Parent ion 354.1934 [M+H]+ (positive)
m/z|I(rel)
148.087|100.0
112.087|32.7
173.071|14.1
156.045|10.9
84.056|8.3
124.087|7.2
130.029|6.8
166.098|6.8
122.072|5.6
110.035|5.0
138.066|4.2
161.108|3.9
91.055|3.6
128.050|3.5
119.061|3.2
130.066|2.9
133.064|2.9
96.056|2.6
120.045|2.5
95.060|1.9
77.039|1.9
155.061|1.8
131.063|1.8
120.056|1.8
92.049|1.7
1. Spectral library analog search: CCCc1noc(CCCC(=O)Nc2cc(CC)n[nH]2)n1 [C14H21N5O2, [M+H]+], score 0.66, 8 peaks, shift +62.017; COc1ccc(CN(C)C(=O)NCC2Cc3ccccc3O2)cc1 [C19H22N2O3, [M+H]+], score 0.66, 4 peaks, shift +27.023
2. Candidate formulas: C10H25FN9O2P (+2.4 ppm), C19H23N5O2 (+2.7 ppm), C16H27N5O2S (-6.9 ppm); 33 CHNOPSFCl formulas within 10 ppm
3. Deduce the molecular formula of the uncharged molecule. C19H23N5O2
4. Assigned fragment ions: 173.071 C10H9N2O+; 166.098 C8H12N3O+; 156.045 C10H6NO+; 148.087 C8H10N3+; 130.029 C8H4NO+; 124.087 C6H10N3+; 112.087 C5H10N3+; 84.056 C3H6N3+
5. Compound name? N-(3-ethyl-1H-pyrazol-5-yl)-3-{3-[4-(propan-2-yl)phenyl]-1,2,4-oxadiazol-5-yl}propanamide
6. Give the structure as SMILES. CCc1cc(NC(=O)CCc2nc(-c3ccc(C(C)C)cc3)no2)[nH]n1
7. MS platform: Bruker timsTOF Pro 2
8. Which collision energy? 60 eV
9. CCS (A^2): 192.7
